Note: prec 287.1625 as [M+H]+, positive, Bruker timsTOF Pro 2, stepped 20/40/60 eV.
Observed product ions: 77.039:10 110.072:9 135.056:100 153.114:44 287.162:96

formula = C14H18N6O
name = 7-{1H,4H,5H,6H-cyclopenta[c]pyrazole-3-carbonyl}-3-ethyl-5H,6H,7H,8H-[1,2,4]triazolo[4,3-a]pyrazine
smiles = CCc1nnc2n1CCN(C(=O)c1n[nH]c3c1CCC3)C2
